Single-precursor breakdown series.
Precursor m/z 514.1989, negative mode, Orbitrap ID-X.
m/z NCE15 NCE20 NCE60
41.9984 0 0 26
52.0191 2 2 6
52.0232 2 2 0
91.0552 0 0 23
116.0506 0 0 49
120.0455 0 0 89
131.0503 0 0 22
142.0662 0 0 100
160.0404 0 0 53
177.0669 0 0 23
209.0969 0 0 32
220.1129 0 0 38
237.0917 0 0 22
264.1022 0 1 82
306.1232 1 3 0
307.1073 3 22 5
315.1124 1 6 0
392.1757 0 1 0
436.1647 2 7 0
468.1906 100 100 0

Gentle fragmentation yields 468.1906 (C28H26N3O4-) as the main ion, while stronger fragmentation makes 142.0662 (C10H8N-) the main ion.
{"adduct": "[M+HCOO]-", "fragments": "468.1906 C28H26N3O4-, 307.1073 C18H15N2O3-, 264.1022 C17H14NO2-, 177.0669 C9H9N2O2-, 160.0404 C9H6NO2-, 142.0662 C10H8N-, 131.0503 C9H7O-, 120.0455 C7H6NO-", "formula": "C28H27N3O4", "smiles": "COC(=O)C(Cc1ccccc1)NC(=O)C(Cc1c[nH]c2ccccc12)NC(=O)c1ccccc1"}
